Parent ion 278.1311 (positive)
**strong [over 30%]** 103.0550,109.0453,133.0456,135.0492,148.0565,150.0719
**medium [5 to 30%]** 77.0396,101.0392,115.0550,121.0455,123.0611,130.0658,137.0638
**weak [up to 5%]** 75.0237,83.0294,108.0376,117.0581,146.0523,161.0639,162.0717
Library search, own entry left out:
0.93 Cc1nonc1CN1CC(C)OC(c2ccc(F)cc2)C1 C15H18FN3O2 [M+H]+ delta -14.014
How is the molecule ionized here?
[M+H]+
What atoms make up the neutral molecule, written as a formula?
C14H16FN3O2
Give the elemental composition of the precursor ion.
C14H17FN3O2+
SMILES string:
Cc1nonc1CN1CCOC(c2cccc(F)c2)C1
MS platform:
Bruker timsTOF Pro 2
CE:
60 eV
